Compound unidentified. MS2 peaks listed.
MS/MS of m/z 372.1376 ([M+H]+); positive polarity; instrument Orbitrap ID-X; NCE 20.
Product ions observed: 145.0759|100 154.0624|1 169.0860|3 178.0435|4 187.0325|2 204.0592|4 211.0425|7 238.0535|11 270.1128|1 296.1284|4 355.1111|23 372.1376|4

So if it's [M+H]+, the molecule itself is 372.1376 - 1.0073 = 371.1303 Da.
Of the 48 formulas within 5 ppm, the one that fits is C19H21N3O3S (-0.1 ppm, RDBE 11).
Observed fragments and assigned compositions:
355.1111 C19H19N2O3S+, loss of ammonia (H3N)
296.1284 C18H18NO3+, loss of CH4N2S
238.0535 C11H12NO3S+, loss of C8H10N2
204.0592 C10H10N3S+, loss of C9H12O3
178.0435 C8H8N3S+, loss of C11H14O3
169.0860 C9H13O3+, loss of C10H9N3S
145.0759 C9H9N2+, loss of C10H13NO3S
Matched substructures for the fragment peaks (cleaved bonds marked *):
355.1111 *C(=S)N1N=C(c2ccccc2)CC1c1cc(OC)c(OC)c(OC)c1
296.1284 *N=C(CC(*)c1cc(OC)c(OC)c(OC)c1)c1ccccc1
204.0592 *C1CC(c2ccccc2)=NN1C(N)=S
178.0435 *C(=NN(*)C(N)=S)c1ccccc1
In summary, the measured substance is COc1cc(C2CC(c3ccccc3)=NN2C(N)=S)cc(OC)c1OC, of composition C19H21N3O3S.
